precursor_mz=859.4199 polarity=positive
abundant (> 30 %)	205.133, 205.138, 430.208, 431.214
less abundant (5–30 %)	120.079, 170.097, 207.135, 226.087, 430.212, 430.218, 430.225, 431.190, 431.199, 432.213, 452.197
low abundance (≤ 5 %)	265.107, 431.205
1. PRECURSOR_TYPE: [2M+H]+
2. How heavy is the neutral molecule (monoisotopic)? 429.2052
3. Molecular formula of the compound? C26H27N3O3
4. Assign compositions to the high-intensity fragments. 430.212 C26H28N3O3+, 226.087 C14H12NO2+, 205.133 C12H17N2O+, 170.097 C12H12N+, 120.079 C8H10N+
5. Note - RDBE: 15
6. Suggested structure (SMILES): CN(C(=O)CNC(=O)Cc1cccc2ccccc12)C1CCN(Cc2ccccc2)C1=O
7. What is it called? N-(1-benzyl-2-oxopyrrolidin-3-yl)-N-methyl-2-[2-(naphthalen-1-yl)acetamido]acetamide
8. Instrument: Bruker timsTOF Pro 2
9. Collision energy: stepped 20/40/60 eV
10. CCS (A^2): 276.5
